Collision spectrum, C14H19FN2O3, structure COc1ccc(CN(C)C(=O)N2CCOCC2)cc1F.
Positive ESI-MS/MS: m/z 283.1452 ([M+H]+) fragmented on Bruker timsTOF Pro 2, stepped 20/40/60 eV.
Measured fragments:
m/z 70.029 = 3 | 77.039 = 11 | 96.037 = 7 | 105.034 = 6 | 109.045 = 3 | 114.055 = 25 | 139.056 = 100 | 157.098 = 6.
Collision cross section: 164.7
